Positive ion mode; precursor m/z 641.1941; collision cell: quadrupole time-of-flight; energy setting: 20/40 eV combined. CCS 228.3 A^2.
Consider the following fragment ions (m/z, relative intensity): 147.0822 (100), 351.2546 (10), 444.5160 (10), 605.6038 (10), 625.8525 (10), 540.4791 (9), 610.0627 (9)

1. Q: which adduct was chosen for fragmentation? [2M+H]+
2. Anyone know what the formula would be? C16H17ClN2O3
3. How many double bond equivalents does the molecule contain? 9
4. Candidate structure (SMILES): Cc1noc(Cl)c1CC(=O)NCC1CCOc2ccccc21
